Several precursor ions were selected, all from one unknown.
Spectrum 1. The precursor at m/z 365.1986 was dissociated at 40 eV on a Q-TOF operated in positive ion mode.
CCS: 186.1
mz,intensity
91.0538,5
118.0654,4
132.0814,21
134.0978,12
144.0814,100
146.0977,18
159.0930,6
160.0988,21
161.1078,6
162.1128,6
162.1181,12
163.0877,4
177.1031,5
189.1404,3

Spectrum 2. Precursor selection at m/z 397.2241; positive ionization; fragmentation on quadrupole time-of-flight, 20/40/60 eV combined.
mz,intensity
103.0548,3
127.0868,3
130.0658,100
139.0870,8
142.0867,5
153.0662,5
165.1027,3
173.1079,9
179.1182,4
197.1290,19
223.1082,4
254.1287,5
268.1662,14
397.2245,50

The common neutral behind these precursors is 396.2175 from 365.1986 as [M+H-CH3OH]+; 396.2168 from 397.2241 as [M+H]+.
{"formula": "C22H28N4O3", "fragments": "from the [M+H-CH3OH]+ precursor, 161.1078 C10H13N2+; 160.0988 C10H12N2+; 159.0930 C10H11N2+; 144.0814 C10H10N+; 132.0814 C9H10N+", "smiles": "CCN(Cc1c[nH]c2ccccc12)C(=O)C1CCOC1c1cnn(CCOC)c1"}
